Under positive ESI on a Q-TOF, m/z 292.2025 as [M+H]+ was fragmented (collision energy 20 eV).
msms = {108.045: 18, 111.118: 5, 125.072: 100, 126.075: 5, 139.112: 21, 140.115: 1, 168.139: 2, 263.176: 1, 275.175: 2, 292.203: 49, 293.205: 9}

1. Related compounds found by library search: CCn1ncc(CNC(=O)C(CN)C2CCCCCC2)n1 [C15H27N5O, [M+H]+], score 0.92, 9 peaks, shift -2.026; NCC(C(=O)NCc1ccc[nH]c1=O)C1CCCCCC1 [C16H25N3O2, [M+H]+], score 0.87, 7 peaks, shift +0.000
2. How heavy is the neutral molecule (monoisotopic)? 291.1947
3. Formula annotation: C16H25N3O2
4. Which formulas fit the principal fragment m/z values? 139.112 C9H15O+; 125.072 C6H9N2O+; 108.045 C6H6NO+
5. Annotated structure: NCC(C(=O)NCc1cncc(O)c1)C1CCCCCC1
